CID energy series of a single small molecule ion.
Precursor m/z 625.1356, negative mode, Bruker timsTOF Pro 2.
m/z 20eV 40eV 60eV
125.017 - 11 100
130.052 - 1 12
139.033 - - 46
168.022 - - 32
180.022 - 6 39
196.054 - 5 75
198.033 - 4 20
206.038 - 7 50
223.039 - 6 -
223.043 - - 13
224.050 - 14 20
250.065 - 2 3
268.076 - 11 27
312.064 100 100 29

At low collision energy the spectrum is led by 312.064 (C14H15ClNO5-); at high energy, 125.017 (C7H6Cl-) takes over.
Which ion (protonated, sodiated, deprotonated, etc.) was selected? [2M-H]-
Predicted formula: C14H16ClNO5
Q: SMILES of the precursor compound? O=C(O)CN(Cc1ccc(Cl)cc1)C(=O)C1COCCO1
